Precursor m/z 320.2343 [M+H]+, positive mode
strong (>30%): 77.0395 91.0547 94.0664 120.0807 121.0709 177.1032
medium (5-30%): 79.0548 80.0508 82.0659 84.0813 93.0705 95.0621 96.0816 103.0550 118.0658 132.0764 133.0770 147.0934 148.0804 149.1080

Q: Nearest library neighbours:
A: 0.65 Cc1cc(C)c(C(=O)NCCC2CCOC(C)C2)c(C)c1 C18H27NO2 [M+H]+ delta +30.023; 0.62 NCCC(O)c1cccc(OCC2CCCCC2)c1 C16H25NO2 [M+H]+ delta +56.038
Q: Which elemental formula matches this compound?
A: C18H29N3O2
Q: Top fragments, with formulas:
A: 177.1032 C10H13N2O+; 120.0807 C8H10N+; 94.0664 C6H8N+; 91.0547 C7H7+; 77.0395 C6H5+
Q: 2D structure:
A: COC1CC(CN2CCCC2)N(Cc2noc3c2CCCC3)C1
Q: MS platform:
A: Bruker timsTOF Pro 2
Q: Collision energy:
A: 60 eV
Q: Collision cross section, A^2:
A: 177.4
